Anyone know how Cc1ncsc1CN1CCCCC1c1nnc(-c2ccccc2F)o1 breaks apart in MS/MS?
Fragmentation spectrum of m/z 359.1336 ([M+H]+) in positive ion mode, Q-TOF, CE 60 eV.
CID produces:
68.050 / 2, 82.066 / 6, 83.074 / 3, 84.082 / 27, 85.011 / 16, 95.030 / 2, 96.081 / 8, 100.022 / 8, 111.056 / 2, 112.022 / 100, 122.041 / 5, 123.025 / 13, 137.052 / 2, 139.087 / 35, 231.093 / 3
